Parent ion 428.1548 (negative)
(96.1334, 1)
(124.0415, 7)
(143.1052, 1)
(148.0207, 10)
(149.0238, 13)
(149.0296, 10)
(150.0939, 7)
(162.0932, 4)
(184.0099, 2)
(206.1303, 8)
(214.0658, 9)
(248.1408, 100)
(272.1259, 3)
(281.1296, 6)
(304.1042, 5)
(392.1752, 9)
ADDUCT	[M+Cl]-
CANDIDATE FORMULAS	C20H25F2N3O3 (-2.5 ppm), C14H31Cl2F2N5O (-5.0 ppm), C12H30ClF2N7OS (-8.9 ppm); 83 CHNOPSFCl formulas within 10 ppm
FORMULA	C20H25F2N3O3
PRECURSOR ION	C20H25ClF2N3O3-
FRAGMENTS	392.1752 C20H24F2N3O3-; 281.1296 C17H17N2O2-; 272.1259 C17H16F2N-; 248.1408 C13H18N3O2-; 206.1303 C11H16N3O-; 149.0238 C8H5O3-; 148.0207 C8H3FNO-
NEUTRAL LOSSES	ClH (hydrogen chloride) to 392.1752
GROUPS	amide, secondary amine, benzene ring, piperidine, aryl fluoride
SMILES	c1ccc(F)c(F)c1CNC(=O)C12CC(CNC(C)=O)(C1)OC21CCNCC1
INSTRUMENT	Bruker timsTOF Pro 2
COLLISION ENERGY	40 eV
CCS	201.9
